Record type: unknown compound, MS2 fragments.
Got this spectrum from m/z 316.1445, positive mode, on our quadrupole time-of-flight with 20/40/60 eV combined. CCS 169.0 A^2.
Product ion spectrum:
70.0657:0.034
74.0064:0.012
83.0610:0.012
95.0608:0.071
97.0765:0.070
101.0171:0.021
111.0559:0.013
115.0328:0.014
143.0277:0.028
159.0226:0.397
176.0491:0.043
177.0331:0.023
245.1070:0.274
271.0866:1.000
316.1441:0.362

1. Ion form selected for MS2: [M+H]+
2. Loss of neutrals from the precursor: C2H7N (dimethylamine or ethylamine) to 271.0866
3. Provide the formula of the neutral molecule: C12H21N5O3S
4. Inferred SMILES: CCNC(=O)N1CCC(NS(=O)(=O)c2cn(C)c(C)n2)C1
